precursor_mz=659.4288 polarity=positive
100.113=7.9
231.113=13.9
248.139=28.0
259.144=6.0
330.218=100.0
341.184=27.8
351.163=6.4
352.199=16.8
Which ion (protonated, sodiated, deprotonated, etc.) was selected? [2M+H]+. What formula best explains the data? C19H27N3O2. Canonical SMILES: O=C(NCc1cccc(C(=O)N2CCCC2)c1)NC1CCCCC1. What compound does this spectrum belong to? 1-cyclohexyl-3-{[3-(pyrrolidine-1-carbonyl)phenyl]methyl}urea. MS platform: Bruker timsTOF Pro 2. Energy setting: 40 eV. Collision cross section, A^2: 258.9.
